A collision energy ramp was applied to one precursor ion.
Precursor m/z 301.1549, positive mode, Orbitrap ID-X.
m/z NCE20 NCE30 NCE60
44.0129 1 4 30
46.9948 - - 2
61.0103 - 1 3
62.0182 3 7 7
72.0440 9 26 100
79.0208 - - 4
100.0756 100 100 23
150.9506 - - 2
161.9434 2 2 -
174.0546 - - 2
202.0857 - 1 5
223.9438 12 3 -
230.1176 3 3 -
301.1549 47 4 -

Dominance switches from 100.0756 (C5H10NO+) to 72.0440 (C3H6NO+) across the collision energy range.
adduct: [M+H]+
formula: C17H20N2O3
smiles: CCN(CC)C(=O)Oc1cc(=O)n2c3c(cccc13)CCC2
